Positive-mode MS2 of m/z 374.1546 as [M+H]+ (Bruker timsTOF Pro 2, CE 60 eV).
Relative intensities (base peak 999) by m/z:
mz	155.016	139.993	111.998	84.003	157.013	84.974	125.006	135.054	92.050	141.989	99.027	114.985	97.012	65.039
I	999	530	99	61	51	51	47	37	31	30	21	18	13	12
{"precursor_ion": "C19H24N3O3S+", "fragments": "155.016 C7H7O2S+; 135.054 C7H7N2O+; 125.006 C6H5OS+; 92.050 C6H6N+; 84.003 C4H4S+", "formula": "C19H23N3O3S", "groups": "amide; methoxy; pyridine; piperidine; thiophene", "smiles": "c1(C)cc(OC)c(C(=O)N2CCCC(C(=O)Nc3ccc(C)cn3)C2)s1"}
